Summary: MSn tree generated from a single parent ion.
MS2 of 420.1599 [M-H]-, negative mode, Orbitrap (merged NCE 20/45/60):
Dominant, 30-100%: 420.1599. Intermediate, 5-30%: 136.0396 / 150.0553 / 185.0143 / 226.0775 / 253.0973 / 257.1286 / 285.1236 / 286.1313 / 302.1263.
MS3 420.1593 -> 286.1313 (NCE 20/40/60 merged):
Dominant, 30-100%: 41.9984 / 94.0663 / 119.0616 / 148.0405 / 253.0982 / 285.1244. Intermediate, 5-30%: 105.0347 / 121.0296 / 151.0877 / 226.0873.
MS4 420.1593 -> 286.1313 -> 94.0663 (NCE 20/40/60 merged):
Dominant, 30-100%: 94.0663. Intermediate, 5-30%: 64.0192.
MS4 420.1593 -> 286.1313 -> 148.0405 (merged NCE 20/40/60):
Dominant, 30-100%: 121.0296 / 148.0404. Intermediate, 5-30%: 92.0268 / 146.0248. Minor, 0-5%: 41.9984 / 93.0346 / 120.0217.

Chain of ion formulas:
C20H26N3O5S- -(C4H8NO2S)-> C16H18N2O3- -(C10H10NO3)-> C6H8N-
C20H26N3O5S- -(C4H8NO2S)-> C16H18N2O3- -(C8H12NO)-> C8H6NO2-
FORMULA	C20H27N3O5S
NAME	N-[(2,5-DIMETHOXYPHENYL)METHYL]-3,5-DIMETHYL-4-(PYRROLIDINE-1-SULFONYL)-1H-PYRROLE-2-CARBOXAMIDE
SMILES	COc1ccc(OC)c(CNC(=O)c2[nH]c(C)c(S(=O)(=O)N3CCCC3)c2C)c1
